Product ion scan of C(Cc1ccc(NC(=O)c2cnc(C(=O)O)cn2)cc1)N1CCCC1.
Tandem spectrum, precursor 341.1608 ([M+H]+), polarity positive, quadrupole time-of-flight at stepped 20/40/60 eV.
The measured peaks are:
major, over 30%: 226.099,297.172,341.162,121.066,208.088
moderate, 5 to 30%: 79.030,84.081,107.025,128.050,103.055,146.061,91.055,270.088
minor, up to 5%: 77.039,93.071,199.088,181.077
